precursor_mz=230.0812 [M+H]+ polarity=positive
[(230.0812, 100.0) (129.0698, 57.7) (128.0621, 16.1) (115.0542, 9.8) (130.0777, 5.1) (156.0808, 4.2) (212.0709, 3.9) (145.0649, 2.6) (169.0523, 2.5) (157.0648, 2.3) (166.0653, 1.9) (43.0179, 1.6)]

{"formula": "C13H11NO3", "fragments": "212.0709 C13H10NO2+; 156.0808 C11H10N+", "smiles": "Cc1[nH]c(=O)c(C(=O)O)cc1-c1ccccc1", "instrument": "Orbitrap ID-X", "collision_energy": "merged NCE 20/60"}
